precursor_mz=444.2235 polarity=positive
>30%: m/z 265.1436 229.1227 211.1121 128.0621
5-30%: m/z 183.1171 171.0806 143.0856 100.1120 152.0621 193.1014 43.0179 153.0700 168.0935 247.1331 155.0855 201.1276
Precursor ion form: [M+NH4]+
Anyone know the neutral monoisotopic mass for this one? 426.1890
Formula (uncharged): C21H30O9
Formula, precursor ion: C21H34NO9+
Any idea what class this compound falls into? Terpene lactones
Molecular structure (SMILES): C=C1C(=O)OC2C1CCC(C)(O)C1CC(OC3OC(CO)C(O)C(O)C3O)C(=C)C21
Occurs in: Ixeris repens, Taraxacum platycarpum, Taraxacum officinale, Taraxacum laevigatum and 4 more
MS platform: Orbitrap ID-X, MSn scans merged into one pseudo-MS2
Which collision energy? NCE 15/20/40/60 merged
